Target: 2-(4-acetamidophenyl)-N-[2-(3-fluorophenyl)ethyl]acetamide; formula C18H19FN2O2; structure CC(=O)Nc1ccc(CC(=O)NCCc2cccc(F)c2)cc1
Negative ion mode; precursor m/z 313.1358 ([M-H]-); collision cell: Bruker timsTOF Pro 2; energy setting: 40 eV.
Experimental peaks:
109.046 100 C7H6F-
119.061 13 C7H7N2-
132.045 41 C8H6NO-
147.068 72 C9H9NO-
148.076 98 C9H10NO-
161.072 76 C9H9N2O-
194.099 10
251.119 14 C16H15N2O-
